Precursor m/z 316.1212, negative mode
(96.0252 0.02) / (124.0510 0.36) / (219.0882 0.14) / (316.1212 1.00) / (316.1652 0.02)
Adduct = [M-H]-
Formula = C15H16FN5O2
Fragments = 219.0882 C10H11N4O2-; 124.0510 C5H6N3O-
Smiles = CC(=O)Nc1cnn(C2CCN(C(=O)c3ccncc3F)C2)c1
Instrument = Orbitrap ID-X
Collision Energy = NCE 20
